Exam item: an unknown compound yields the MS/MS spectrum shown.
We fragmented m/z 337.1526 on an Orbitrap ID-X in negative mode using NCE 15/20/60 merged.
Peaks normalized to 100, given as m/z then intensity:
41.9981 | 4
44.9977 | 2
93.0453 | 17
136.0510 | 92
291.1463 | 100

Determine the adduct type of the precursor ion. [M+HCOO]-. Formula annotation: C14H20N4O3. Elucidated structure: CC1(C)CC(NC(=O)Nc2ccc(C(N)=O)nc2)CCO1.
